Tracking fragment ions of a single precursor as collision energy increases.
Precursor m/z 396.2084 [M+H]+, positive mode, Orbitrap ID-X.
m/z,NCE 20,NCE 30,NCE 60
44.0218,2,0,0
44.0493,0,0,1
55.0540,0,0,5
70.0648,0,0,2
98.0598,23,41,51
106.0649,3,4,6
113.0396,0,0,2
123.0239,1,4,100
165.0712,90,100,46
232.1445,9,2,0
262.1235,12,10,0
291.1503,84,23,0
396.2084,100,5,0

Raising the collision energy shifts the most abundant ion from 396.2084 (C23H27FN3O2+) to 123.0239 (C7H4FO+).
Give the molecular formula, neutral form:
C23H26FN3O2
Compound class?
Organic oxygen compounds > Organooxygen compounds > Carbonyl compounds
Please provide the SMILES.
O=C(CCCN1CCC2(CC1)C(=O)NCN2c1ccccc1)c1ccc(F)cc1
Identify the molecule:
spiperone
